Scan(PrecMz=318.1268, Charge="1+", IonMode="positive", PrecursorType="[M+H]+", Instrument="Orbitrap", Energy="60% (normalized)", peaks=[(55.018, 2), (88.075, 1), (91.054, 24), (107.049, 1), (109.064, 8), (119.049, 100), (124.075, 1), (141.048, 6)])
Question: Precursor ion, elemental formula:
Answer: C16H20N3O2S+
Question: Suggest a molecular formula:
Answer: C16H19N3O2S
Question: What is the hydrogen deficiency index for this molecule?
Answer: 9
Question: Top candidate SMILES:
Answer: Cc1cccc(C(=O)Nc2ncc(CN3CCOCC3)s2)c1
